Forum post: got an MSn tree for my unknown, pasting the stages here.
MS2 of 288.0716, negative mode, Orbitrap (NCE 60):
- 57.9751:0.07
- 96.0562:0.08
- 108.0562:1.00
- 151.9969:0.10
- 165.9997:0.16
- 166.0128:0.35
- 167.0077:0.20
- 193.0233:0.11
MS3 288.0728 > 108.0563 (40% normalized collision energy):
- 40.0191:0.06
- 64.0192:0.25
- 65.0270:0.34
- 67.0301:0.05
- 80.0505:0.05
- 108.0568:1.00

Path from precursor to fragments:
C13H11FN5S- -(C8H5FN2S)-> C5H6N3-
adduct	[M-H]-
formula	C13H12FN5S
smiles	Cc1nc(C2CN(c3nc4cccc(F)c4s3)C2)n[nH]1
